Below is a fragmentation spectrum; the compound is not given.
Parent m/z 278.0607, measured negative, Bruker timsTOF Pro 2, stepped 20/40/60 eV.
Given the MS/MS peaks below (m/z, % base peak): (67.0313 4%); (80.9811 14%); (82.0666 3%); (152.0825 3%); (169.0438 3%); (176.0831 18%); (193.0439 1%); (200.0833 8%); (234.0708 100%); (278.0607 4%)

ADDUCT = [M-H]-
FORMULA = C12H13N3O3S
GROUPS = carboxylic acid; amide; thiophene; pyrazole
SMILES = CCCn1nccc1C(=O)Nc1cc(C(=O)O)cs1
